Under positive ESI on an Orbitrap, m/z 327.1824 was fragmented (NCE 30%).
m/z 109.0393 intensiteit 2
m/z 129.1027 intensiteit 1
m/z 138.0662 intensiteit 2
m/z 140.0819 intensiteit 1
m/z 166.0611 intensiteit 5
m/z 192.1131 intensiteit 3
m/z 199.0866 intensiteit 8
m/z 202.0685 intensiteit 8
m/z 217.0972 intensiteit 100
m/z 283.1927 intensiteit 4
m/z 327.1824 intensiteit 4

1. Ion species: [M+H]+
2. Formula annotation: C18H22N4O2
3. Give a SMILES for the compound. Cc1cccc(-c2nc(C(=O)N3CC(=O)N(C)C(C)C3)c(C)[nH]2)c1
